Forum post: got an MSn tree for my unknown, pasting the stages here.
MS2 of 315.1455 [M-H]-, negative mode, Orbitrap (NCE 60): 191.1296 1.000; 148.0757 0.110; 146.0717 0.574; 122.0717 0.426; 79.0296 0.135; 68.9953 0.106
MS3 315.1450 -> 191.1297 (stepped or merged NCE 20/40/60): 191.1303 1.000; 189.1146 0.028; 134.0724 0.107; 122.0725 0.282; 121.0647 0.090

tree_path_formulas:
C16H19N4O3- -(C6H4O3)-> C10H15N4-
Chemical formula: C16H20N4O3. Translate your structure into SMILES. Cc1nn(C)c2ncc(C(=O)N3CCCC(CC(=O)O)C3)cc12.
